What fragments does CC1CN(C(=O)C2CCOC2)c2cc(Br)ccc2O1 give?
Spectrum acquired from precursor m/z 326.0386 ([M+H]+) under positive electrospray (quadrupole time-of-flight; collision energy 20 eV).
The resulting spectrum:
"228.0026","100"[C9H11BrNO+]  "326.0391","94"[C14H17BrNO3+]  "203.0954","63"[C12H13NO2+]  "99.0447","59"[C5H7O2+]  "247.1212","37"[C14H17NO3+]  "308.0284","34"[C14H15BrNO2+]  "202.0867","14"[C12H12NO2+]  "279.9972","8"[C12H11BrNO2+]
"229.1099","5"[C14H15NO2+]  "71.0498","3"[C4H7O+]  "265.9821","3"[C11H9BrNO2+]  "149.0839","3"[C9H11NO+]  "240.0010","2"[C10H11BrNO+]
